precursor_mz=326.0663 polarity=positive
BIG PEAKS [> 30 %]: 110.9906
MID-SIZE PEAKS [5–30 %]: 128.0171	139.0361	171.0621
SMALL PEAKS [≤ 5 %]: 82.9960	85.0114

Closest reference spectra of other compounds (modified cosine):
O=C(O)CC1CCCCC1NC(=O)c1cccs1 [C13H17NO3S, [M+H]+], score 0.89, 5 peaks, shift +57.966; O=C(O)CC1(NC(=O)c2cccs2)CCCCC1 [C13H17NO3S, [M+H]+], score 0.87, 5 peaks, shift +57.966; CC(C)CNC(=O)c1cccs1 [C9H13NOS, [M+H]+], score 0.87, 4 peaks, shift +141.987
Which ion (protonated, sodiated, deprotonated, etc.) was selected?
[M+H]+
So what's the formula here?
C15H13F2NO3S
Fragment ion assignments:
171.0621 C9H9F2O+, 139.0361 C8H5F2+
Structural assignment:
COC(=O)C(C)(NC(=O)c1cccs1)c1cc(F)ccc1F
MS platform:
Bruker timsTOF Pro 2
Collision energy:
40 eV
Collision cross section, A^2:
165.5
